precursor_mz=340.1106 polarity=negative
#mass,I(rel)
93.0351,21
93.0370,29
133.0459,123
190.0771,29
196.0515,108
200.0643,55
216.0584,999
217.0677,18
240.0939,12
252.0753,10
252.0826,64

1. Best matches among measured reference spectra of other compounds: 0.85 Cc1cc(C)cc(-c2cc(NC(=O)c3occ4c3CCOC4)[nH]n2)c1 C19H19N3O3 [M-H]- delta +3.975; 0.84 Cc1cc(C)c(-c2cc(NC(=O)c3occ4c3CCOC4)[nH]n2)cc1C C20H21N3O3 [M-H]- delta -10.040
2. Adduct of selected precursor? [M-H]-
3. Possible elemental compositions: C18H16FN3O3 (+0.9 ppm), C20H20ClNO2 (-1.1 ppm), C10H20F5N3O2S (-5.2 ppm), C14H25Cl2NO4 (+5.3 ppm); 63 CHNOPSFCl formulas within 10 ppm
4. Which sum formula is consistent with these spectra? C18H16FN3O3
5. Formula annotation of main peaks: 216.0584 C11H7FN3O-; 200.0643 C11H7FN3-; 196.0515 C11H6N3O-
6. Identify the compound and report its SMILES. Cc1ccc(F)c(-c2cc(NC(=O)c3occ4c3CCOC4)[nH]n2)c1
7. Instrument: Bruker timsTOF Pro 2
8. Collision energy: 60 eV
9. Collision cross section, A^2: 187.0
